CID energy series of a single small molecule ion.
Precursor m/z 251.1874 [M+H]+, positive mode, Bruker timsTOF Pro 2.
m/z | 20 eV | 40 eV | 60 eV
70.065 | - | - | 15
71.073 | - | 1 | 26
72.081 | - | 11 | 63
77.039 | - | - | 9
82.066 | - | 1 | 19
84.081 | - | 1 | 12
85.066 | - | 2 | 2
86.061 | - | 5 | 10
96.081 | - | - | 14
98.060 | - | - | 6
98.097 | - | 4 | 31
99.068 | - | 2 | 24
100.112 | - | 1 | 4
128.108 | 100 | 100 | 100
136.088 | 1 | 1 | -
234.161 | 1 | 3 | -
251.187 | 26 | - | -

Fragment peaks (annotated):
128.108 C7H14NO+; 98.097 C6H12N+; 96.081 C6H10N+; 84.081 C5H10N+; 82.066 C5H8N+; 72.081 C4H10N+; 71.073 C4H9N+; 70.065 C4H8N+
Formula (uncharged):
C13H22N4O
In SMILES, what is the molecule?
CC1COCCN(Cc2nnc(C3CC3)n2C)C1
